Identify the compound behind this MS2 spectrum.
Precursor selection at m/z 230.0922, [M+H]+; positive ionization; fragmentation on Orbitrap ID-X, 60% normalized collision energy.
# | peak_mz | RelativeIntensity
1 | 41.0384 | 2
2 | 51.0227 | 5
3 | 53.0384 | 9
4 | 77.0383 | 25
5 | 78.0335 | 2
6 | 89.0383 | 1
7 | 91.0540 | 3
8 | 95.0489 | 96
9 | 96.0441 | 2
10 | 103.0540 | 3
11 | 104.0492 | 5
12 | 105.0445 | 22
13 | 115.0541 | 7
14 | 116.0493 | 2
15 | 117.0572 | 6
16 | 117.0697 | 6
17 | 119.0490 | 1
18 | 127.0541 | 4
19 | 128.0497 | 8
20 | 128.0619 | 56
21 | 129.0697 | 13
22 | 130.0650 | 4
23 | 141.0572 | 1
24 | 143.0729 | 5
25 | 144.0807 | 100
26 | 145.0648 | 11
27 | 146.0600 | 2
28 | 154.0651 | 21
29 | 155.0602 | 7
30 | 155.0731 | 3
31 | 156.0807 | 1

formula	C12H11N3O2
groups	carboxylic acid; benzene ring
name	5-cyclopropyl-1-phenyl-1H-1,2,3-triazole-4-carboxylic acid
smiles	O=C(O)c1nnn(-c2ccccc2)c1C1CC1
